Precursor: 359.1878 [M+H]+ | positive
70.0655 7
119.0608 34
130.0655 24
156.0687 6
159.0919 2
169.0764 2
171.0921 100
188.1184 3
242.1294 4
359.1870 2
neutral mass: 358.1794
candidate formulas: C20H27N2O2P (-1.4 ppm), C22H22N4O (+3.2 ppm), C12H28FN4O5P (+6.7 ppm), C17H22F4N4 (+6.9 ppm), C11H28ClFN8S (-7.0 ppm); 58 CHNOPSFCl formulas within 10 ppm
formula: C22H22N4O
precursor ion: C22H23N4O+
fragments: 171.0921 C11H11N2+, 130.0655 C9H8N+, 119.0608 C7H7N2+
diagnostic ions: 70.0655 = pyrrolinium (proline/pyrrolidine immonium)
groups: amide, benzene ring, indole, pyrrolidine, imidazole
smiles: O=C(CCn1ccc2ccccc21)N1CCCC1c1nc2ccccc2[nH]1
instrument: Bruker timsTOF Pro 2
collision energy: 40 eV
ccs: 179.6
